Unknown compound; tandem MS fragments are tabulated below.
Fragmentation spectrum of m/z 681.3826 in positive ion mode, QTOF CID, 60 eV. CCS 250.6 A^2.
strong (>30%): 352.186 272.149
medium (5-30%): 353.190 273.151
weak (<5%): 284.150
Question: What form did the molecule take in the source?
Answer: [2M+Na]+
Question: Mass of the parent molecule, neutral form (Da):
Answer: 329.1964
Question: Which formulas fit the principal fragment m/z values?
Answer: 352.186 C16H23N7NaO+, 272.149 C12H19N5NaO+
Question: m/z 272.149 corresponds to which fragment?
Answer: C12H19N5NaO+
Question: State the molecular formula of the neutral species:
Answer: C16H23N7O
Question: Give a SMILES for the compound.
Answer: CNC(=O)c1nc(C)c(C)c(N2CCC(NCc3cc[nH]n3)C2)n1
